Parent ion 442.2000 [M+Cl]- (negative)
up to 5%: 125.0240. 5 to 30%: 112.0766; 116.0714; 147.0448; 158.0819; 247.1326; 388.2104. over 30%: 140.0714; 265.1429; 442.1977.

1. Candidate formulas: C22H33NO6 (-0.5 ppm), C17H33F4NO5 (+2.7 ppm), C15H31ClFN9O (-4.5 ppm), C18H35ClFN5S (+5.0 ppm); 23 CHNOPSFCl formulas within 5 ppm
2. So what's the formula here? C22H33NO6
3. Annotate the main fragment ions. 388.2104 C22H30NO5-, 265.1429 C15H21O4-, 140.0714 C7H10NO2-
4. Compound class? Naphthofurans
5. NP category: Terpenoids / Sesquiterpenoids / Drimane sesquiterpenoids
6. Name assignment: Berkedrimane B
7. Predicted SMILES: CC(=O)NC(C(=O)OC1CCC(C)(C)C2CC=C3C(=O)OCC3(O)C12C)C(C)C
8. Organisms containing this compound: Penicillium solitum
9. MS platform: Orbitrap ID-X
10. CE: merged NCE 20/30/60
